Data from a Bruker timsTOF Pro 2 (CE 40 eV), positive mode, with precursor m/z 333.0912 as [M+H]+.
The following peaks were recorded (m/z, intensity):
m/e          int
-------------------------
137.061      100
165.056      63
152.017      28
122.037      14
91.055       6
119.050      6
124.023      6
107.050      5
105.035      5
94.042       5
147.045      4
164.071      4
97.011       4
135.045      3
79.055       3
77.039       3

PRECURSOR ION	C16H17N2O4S+
DIAGNOSTIC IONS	105.035 = benzoyl; 91.055 = benzyl/tropylium
FORMULA	C16H16N2O4S
RDBE	10
GROUPS	carboxylic acid, amide, methoxy, benzene ring, thiazole
SMILES	C(=O)(O)c1ccc(CNC(=O)c2csc(C3CC3)n2)cc1OC
